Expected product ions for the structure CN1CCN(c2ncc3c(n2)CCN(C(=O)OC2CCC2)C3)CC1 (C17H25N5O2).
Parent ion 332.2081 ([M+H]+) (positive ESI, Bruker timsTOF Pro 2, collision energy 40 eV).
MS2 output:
84.0816	3	C5H10N+
148.0875	100	C8H10N3+
150.1033	3	C8H12N3+
160.0881	2	C9H10N3+
174.1034	6	C10H12N3+
175.1014	3
177.1141	78	C9H13N4+
202.1342	5	C12H16N3+
203.0935	6	C10H11N4O+
203.1307	4	C11H15N4+
205.1454	6	C11H17N4+
219.0882	2	C10H11N4O2+
221.1040	61	C10H13N4O2+
231.1606	3	C13H19N4+
247.1200	3	C12H15N4O2+
275.1511	21	C14H19N4O2+
